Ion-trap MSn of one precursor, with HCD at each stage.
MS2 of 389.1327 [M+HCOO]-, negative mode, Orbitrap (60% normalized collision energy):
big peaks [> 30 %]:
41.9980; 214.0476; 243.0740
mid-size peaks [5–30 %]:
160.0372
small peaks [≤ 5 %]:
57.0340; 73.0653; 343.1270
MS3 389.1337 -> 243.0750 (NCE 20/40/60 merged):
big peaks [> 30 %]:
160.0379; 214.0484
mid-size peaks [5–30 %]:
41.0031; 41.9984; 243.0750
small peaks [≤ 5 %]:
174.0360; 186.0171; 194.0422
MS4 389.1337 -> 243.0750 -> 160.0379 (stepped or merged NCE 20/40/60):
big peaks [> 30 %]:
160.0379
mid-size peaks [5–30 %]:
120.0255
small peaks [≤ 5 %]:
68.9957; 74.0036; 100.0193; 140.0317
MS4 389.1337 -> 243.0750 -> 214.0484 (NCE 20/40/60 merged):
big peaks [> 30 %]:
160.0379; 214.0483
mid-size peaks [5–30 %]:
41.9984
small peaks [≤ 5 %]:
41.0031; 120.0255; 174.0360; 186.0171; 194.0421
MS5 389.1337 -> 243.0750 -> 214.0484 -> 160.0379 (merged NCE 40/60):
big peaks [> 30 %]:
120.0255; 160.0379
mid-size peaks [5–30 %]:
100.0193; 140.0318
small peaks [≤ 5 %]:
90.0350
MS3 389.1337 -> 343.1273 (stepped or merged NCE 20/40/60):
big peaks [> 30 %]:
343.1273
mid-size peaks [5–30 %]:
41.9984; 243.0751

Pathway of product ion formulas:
C17H20F3N2O5- -(C6H10O4)-> C11H10F3N2O- -(C4H5NO)-> C7H5F3N-
C17H20F3N2O5- -(C6H10O4)-> C11H10F3N2O- -(CH3N)-> C10H7F3NO- -(C3H2O)-> C7H5F3N-
C17H20F3N2O5- -(CH2O2)-> C16H18F3N2O3-
formula: C16H19F3N2O3
smiles: CC(C)(C)OC(=O)N1CC(C(=O)Nc2cccc(C(F)(F)F)c2)C1
